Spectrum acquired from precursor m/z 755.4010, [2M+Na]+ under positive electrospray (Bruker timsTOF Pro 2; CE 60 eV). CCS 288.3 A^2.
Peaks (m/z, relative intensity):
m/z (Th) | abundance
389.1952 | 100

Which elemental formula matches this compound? C21H26N4O2.
